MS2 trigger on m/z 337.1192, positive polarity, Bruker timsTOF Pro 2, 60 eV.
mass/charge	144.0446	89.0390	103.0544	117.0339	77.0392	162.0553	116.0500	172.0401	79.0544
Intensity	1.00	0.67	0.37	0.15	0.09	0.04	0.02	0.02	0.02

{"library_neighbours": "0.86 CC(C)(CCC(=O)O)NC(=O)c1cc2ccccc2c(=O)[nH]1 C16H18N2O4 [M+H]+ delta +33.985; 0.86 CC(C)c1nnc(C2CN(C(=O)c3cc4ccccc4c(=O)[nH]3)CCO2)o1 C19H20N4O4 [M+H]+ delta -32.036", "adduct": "[M+H]+", "candidate_formulas": "C19H16N2O4 (+2.7 ppm), C15H20F3O3P (+5.1 ppm), C13H24ClF3O2S (-5.5 ppm); 80 CHNOPSFCl formulas within 10 ppm", "formula": "C19H16N2O4", "diagnostic_ions": "77.0392 = phenyl", "groups": "carboxylic acid; amide; benzene ring; pyridine", "smiles": "O=C(NCC(C(=O)O)c1ccccc1)c1cc2ccccc2c(=O)[nH]1", "name": "3-[(1-oxo-1,2-dihydroisoquinolin-3-yl)formamido]-2-phenylpropanoic acid"}
